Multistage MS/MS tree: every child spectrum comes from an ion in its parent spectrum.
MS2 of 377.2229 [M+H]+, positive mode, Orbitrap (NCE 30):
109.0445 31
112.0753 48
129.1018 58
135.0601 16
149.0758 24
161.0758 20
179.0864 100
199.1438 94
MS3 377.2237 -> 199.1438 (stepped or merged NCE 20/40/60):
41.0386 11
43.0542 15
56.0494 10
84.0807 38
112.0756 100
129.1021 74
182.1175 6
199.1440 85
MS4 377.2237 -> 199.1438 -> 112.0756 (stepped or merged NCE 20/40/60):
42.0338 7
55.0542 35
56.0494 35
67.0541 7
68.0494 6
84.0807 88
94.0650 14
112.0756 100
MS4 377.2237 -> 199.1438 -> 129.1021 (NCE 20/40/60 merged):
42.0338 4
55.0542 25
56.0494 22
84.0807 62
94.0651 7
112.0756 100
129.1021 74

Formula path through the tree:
C21H30FN2O3+ -(C11H11FO)-> C10H19N2O2+ -(C4H9NO)-> C6H10NO+
C21H30FN2O3+ -(C11H11FO)-> C10H19N2O2+ -(C4H6O)-> C6H13N2O+
- Neutral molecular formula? C21H29FN2O3
- Structure, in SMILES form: CC(C)C(=O)N1CCC(C(=O)NC2(c3ccc(F)cc3)CCOCC2)CC1
